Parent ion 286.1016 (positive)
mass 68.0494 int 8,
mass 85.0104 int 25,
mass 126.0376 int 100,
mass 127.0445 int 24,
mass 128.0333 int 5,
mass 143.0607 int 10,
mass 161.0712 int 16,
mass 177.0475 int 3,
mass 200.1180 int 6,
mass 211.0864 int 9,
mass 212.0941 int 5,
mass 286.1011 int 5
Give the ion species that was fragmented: [M+H]+. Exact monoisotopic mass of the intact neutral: 285.0936. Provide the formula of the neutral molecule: C15H15N3OS. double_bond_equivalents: 10. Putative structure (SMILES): Cc1nc(C)c(Cn2cnc3c(C)cccc3c2=O)s1. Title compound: 3-[(2,4-dimethyl-1,3-thiazol-5-yl)methyl]-8-methyl-3,4-dihydroquinazolin-4-one. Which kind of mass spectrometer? Bruker timsTOF Pro 2. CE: 40 eV. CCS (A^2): 168.7.
